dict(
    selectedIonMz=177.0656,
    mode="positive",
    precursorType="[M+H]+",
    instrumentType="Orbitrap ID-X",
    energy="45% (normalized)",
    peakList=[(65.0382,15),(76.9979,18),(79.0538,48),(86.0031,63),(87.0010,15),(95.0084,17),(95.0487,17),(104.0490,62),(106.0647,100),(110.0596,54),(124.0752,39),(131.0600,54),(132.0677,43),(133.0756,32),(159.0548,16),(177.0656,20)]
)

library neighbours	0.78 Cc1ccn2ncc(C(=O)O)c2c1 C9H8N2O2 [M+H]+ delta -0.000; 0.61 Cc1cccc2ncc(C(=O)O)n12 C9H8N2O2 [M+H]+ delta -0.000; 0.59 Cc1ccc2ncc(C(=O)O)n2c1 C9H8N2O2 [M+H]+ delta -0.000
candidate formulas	C9H8N2O2 (-1.4 ppm), C4H9ClN6 (+3.4 ppm)
formula	C9H8N2O2
neutral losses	H2O (water) to 159.0548, CO2 (carbon dioxide) to 133.0756, CH2O2 (formic acid (or H2O + CO)) to 131.0600
groups	carboxylic acid, pyridine, pyrazole
smiles	Cc1cccn2ncc(C(=O)O)c12
